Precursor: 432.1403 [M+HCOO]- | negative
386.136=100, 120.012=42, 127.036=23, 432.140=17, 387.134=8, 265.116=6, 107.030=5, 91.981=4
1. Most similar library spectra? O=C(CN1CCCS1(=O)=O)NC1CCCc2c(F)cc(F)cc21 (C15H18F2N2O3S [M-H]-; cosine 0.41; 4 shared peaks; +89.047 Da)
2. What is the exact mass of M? 387.1428
3. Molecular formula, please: C17H23F2N3O3S
4. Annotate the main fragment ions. 386.136 C17H22F2N3O3S-; 265.116 C14H15F2N2O-; 120.012 C3H6NO2S-; 107.030 C7H4F-; 91.981 CH2NO2S-
5. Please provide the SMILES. O=C(NCCc1cc(F)ccc1F)N1CCCC(N2CCCS2(=O)=O)C1
6. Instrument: Bruker timsTOF Pro 2
7. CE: stepped 20/40/60 eV
8. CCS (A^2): 192.9
